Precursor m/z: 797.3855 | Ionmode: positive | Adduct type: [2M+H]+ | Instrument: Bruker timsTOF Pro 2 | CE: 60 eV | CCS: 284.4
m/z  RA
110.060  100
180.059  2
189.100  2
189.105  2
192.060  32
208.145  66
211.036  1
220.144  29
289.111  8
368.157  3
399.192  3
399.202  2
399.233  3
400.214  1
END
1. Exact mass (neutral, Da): 398.1889
2. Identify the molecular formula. C20H26N6OS
3. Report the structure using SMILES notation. CCc1cc2c(NCC3CC(=O)N(C)C3c3c(C)nn(C)c3C)ncnc2s1
